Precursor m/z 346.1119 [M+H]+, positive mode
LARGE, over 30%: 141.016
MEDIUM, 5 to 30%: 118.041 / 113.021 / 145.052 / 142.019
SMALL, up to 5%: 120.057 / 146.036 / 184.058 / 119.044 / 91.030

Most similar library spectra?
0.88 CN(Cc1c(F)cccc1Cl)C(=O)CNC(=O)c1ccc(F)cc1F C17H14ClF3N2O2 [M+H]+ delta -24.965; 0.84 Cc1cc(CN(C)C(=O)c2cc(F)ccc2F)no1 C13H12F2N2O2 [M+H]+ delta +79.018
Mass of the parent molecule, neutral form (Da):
345.1037
State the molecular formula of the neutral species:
C16H13F2N5O2
Fragment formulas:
184.058 C9H8F2NO+, 141.016 C7H3F2O+, 113.021 C6H3F2+
Number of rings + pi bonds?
12
Deduced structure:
c1cn2ccnc(C(=O)NCCNC(=O)c3ccc(F)cc3F)c2n1
Putative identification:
2,4-difluoro-N-[2-({imidazo[1,2-a]pyrazin-8-yl}formamido)ethyl]benzamide
Which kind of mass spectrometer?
Bruker timsTOF Pro 2
Energy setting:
60 eV
CCS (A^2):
178.0
